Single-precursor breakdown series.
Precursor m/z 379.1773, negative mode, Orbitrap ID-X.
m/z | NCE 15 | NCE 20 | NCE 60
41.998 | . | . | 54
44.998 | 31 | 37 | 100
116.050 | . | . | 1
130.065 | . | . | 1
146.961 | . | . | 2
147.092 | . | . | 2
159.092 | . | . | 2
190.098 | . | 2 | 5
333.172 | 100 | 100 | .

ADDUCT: [M+HCOO]-
FRAGMENTS: 333.172 C20H21N4O-; 41.998 CNO-
FORMULA: C20H22N4O
SMILES: O=C(NCCc1c[nH]c2ccccc12)c1ccc(NCC2CC2)nc1
